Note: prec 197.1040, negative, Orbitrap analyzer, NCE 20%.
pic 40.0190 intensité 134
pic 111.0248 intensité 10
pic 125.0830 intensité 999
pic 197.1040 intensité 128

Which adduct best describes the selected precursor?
[M-H]-
Possible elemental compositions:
C8H14N4O2 (-2.0 ppm)
Neutral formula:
C8H14N4O2
What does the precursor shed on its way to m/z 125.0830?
C3H4O2
Best-matching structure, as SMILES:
CC(C(=O)O)n1nnnc1C(C)(C)C
Compound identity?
2-(5-tert-butyl-1H-1,2,3,4-tetrazol-1-yl)propanoic acid
